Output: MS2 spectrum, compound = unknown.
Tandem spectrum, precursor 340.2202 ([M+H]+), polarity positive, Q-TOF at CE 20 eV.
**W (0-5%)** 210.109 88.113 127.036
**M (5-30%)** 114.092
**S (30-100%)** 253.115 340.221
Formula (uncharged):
C18H27F2N3O
Structural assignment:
CCCN(CC)C(=O)NC1CCN(Cc2ccc(F)c(F)c2)CC1
